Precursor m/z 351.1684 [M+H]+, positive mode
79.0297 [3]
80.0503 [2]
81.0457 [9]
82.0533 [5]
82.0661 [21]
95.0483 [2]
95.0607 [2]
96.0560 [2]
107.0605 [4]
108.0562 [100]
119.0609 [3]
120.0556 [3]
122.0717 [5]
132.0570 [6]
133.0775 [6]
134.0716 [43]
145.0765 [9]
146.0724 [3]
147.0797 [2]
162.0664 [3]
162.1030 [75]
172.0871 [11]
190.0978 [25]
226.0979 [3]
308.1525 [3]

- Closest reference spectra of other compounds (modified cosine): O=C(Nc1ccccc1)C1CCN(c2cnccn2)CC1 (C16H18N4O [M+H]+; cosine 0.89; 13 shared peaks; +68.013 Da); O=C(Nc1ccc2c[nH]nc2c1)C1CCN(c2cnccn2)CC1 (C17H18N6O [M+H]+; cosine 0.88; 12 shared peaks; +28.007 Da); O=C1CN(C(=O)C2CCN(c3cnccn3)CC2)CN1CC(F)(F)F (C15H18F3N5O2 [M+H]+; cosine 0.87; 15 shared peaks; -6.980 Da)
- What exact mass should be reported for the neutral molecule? 350.1604
- Which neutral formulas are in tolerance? C16H31ClN2S2 (-1.7 ppm), C17H18N8O (+2.2 ppm), C9H19F5N8O (+2.6 ppm), C18H29Cl2FO (+9.1 ppm); 56 CHNOPSFCl formulas within 10 ppm
- So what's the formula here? C17H18N8O
- Note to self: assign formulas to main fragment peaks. 190.0978 C10H12N3O+, 162.1030 C9H12N3+, 134.0716 C7H8N3+, 108.0562 C5H6N3+, 82.0661 C5H8N+
- What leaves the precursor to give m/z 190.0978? C7H7N5
- Best-matching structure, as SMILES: O=C(Nc1ccc(-c2nnn[nH]2)cc1)C1CCN(c2cnccn2)CC1
- Name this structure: 1-(pyrazin-2-yl)-N-[4-(1H-1,2,3,4-tetrazol-5-yl)phenyl]piperidine-4-carboxamide
- Which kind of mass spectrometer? Bruker timsTOF Pro 2
- Energy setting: 40 eV
- Collision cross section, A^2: 175.3
